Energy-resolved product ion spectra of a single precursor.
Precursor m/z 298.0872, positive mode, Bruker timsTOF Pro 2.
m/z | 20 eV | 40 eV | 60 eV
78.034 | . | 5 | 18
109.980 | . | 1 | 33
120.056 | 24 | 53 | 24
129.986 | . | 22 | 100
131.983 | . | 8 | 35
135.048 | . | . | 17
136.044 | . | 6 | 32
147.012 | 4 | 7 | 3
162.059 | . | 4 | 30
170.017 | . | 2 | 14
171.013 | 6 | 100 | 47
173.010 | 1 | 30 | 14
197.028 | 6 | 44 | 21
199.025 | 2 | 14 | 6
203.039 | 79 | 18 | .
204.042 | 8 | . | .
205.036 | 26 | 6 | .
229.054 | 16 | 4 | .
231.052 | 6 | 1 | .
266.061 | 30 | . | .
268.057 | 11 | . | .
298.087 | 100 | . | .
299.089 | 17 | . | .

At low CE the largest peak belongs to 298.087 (C12H14ClFN5O+); by high CE, 129.986 (C5H2ClFN+) is largest.
{"adduct": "[M+H]+", "fragments": "266.061 C11H10ClFN5+; 229.054 C10H11ClFN2O+; 203.039 C8H9ClFN2O+; 197.028 C9H7ClFN2+; 171.013 C7H5ClFN2+; 170.017 C8H6ClFN+; 162.059 C9H7FN2+; 136.044 C7H5FN2+", "formula": "C12H13ClFN5O", "smiles": "COC1CC(c2ncn[nH]2)N(c2ncc(Cl)cc2F)C1"}
